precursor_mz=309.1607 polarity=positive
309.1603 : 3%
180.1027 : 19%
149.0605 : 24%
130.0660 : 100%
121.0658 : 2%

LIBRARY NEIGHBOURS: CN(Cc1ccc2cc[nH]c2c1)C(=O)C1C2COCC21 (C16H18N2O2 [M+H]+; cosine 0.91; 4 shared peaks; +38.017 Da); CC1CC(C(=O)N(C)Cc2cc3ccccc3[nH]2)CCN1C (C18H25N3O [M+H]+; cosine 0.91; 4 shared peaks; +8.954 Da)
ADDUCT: [M+H]+
FORMULA: C19H20N2O2
PRECURSOR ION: C19H21N2O2+
FRAGMENTS: 180.1027 C10H14NO2+; 149.0605 C9H9O2+; 130.0660 C9H8N+
NAME: 2-ethoxy-N-[(1H-indol-4-yl)methyl]-N-methylbenzamide
SMILES: CCOc1ccccc1C(=O)N(C)Cc1cccc2[nH]ccc12
INSTRUMENT: Bruker timsTOF Pro 2
COLLISION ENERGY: 20 eV
CCS: 172.3
